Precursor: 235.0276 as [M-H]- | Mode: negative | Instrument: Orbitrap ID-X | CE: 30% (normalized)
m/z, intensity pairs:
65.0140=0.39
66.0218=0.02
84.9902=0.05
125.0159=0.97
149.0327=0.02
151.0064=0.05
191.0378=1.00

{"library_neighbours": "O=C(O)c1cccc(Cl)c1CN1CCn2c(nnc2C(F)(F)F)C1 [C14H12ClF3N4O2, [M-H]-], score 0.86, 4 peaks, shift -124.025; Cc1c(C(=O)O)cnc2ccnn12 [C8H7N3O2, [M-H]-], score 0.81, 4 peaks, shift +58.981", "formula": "C11H9ClN2O2", "fragments": "191.0378 C10H8ClN2-; 125.0159 C7H6Cl-; 65.0140 C3HN2-", "name": "1-(4-chlorobenzyl)-1H-pyrazole-4-carboxylic acid", "smiles": "O=C(O)c1cnn(Cc2ccc(Cl)cc2)c1"}
